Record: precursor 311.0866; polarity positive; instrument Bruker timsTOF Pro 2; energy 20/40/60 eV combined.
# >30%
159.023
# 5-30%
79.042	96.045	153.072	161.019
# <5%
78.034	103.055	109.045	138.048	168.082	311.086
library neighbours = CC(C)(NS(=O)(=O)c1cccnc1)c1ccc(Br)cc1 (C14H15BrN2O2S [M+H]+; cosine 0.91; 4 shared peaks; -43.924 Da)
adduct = [M+H]+
neutral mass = 310.0787
candidate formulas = C14H15FN2O3S (+1.9 ppm), C22H14S (-7.4 ppm), C9H13F3N6OS (-9.8 ppm); 65 CHNOPSFCl formulas within 10 ppm
formula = C14H15FN2O3S
rdbe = 8
smiles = COc1ccc(C(C)NS(=O)(=O)c2cccnc2)cc1F
